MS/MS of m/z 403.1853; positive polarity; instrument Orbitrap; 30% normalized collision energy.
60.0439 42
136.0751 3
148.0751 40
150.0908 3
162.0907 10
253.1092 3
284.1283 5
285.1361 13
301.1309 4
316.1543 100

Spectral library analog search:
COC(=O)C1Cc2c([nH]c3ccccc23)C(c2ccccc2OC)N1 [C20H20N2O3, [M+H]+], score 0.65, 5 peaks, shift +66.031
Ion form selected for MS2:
[M+H]+
What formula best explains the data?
C21H26N2O6
Key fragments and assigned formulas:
316.1543 C18H22NO4+, 285.1361 C17H19NO3+, 284.1283 C17H18NO3+, 148.0751 C9H10NO+, 60.0439 C2H6NO+
Is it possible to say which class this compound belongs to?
Stilbenes
Proposed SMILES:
COc1ccc(C=Cc2cc(OC)c(OC)c(OC)c2)cc1NC(=O)C(N)CO
What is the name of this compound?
Ombrabulin
